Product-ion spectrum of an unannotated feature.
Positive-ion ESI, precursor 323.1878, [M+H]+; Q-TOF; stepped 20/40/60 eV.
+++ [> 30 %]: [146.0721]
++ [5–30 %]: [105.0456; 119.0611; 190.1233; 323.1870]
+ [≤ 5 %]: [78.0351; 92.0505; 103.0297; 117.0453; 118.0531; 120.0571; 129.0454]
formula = C19H22N4O
groups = tertiary amine; aniline nitrogen; nitrile; benzene ring; pyridine; morpholine
smiles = CN(CC1OCCN(C)C1c1ccccc1)c1ncccc1C#N
